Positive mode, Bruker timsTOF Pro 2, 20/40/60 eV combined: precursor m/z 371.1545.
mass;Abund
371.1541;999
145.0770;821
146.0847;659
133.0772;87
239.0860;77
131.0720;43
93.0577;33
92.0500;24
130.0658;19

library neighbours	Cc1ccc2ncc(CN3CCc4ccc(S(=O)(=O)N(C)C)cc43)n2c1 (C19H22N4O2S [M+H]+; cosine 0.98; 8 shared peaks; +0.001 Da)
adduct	[M+H]+
formula	C19H22N4O2S
fragments	146.0847 C9H10N2+, 145.0770 C9H9N2+, 133.0772 C8H9N2+, 131.0720 C9H9N+
rdbe	11
smiles	CCNS(=O)(=O)c1ccc2c(c1)N(Cc1cnc3cc(C)ccn13)CC2
name	N-ethyl-1-({7-methylimidazo[1,2-a]pyridin-3-yl}methyl)-2,3-dihydro-1H-indole-6-sulfonamide
